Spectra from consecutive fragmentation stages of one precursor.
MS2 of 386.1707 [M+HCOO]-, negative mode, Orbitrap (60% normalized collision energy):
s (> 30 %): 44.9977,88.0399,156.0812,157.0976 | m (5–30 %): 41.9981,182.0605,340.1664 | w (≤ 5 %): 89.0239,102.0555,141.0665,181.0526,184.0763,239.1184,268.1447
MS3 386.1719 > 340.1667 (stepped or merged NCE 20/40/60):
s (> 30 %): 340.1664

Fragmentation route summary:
C20H24N3O5- -(CH2O2)-> C19H22N3O3-
formula: C19H23N3O3
smiles: COCC(=O)N1CCN(C(=O)c2c[nH]cc2Cc2ccccc2)CC1
